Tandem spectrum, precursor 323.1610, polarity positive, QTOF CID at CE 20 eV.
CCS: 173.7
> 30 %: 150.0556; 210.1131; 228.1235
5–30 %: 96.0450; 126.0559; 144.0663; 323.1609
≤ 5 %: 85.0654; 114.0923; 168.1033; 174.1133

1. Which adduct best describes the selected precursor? [M+H]+
2. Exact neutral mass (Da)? 322.1529
3. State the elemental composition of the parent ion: C16H23N2O5+
4. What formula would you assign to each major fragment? 228.1235 C11H18NO4+; 210.1131 C11H16NO3+; 174.1133 C8H16NO3+; 150.0556 C8H8NO2+; 144.0663 C6H10NO3+; 126.0559 C6H8NO2+; 96.0450 C5H6NO+
5. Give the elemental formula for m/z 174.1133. C8H16NO3+
6. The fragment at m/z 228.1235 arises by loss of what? C5H5NO
7. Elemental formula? C16H22N2O5
8. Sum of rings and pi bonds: 7
9. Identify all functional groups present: carboxylic acid, amide, pyridine
10. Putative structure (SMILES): O=C(O)CCN(C(=O)CCn1ccccc1=O)C1CCOCC1
